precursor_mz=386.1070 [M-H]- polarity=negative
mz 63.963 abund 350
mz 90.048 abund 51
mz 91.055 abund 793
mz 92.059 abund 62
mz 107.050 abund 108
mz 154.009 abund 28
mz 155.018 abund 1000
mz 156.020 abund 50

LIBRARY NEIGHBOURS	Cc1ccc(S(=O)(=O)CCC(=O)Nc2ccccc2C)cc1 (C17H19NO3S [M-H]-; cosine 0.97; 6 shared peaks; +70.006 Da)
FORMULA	C20H21NO5S
FRAGMENTS	155.018 C7H7O2S-; 107.050 C7H7O-; 91.055 C7H7-; 90.048 C7H6-; 63.963 O2S-
GROUPS	carboxylic acid, amide, sulfone, benzene ring, pyrrolidine
SMILES	Cc1ccc(S(=O)(=O)Cc2ccc(C(=O)N3CCCC3C(=O)O)cc2)cc1
NAME	1-{4-[(4-methylbenzenesulfonyl)methyl]benzoyl}pyrrolidine-2-carboxylic acid
INSTRUMENT	Bruker timsTOF Pro 2
COLLISION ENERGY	60 eV
CCS	184.0
